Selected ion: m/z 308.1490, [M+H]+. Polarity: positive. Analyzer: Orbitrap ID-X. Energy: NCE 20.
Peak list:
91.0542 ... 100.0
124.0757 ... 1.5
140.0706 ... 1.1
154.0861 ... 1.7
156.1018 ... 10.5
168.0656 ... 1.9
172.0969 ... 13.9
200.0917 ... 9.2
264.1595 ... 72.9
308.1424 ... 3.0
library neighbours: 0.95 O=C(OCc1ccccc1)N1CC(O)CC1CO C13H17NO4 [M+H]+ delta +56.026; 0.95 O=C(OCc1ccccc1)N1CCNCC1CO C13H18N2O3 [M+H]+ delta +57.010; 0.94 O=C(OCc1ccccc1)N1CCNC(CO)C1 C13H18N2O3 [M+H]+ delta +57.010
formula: C16H21NO5
fragments: 264.1595 C15H22NO3+, 172.0969 C8H14NO3+, 91.0542 C7H7+
diagnostic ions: 91.0542 = benzyl/tropylium
smiles: COC(=O)C1CCC(CO)N(C(=O)OCc2ccccc2)C1
